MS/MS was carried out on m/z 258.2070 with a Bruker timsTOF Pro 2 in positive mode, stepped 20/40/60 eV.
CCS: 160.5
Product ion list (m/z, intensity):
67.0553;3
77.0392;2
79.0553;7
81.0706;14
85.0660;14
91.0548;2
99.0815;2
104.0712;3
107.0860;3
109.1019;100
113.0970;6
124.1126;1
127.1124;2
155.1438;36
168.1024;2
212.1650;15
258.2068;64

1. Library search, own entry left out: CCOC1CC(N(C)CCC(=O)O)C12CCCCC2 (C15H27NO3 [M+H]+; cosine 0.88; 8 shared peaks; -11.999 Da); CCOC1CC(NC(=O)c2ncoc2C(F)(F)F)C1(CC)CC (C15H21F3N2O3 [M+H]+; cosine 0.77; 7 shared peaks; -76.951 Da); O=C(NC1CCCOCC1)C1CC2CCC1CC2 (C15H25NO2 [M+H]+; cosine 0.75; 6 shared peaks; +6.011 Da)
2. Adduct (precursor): [M+H]+
3. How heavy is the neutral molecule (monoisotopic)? 257.1991
4. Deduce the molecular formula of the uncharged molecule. C14H27NO3
5. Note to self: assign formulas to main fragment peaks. 212.1650 C12H22NO2+; 155.1438 C10H19O+; 109.1019 C8H13+
6. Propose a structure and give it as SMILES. CCOC1CC(N(C)CCC(=O)O)C1(CC)CC
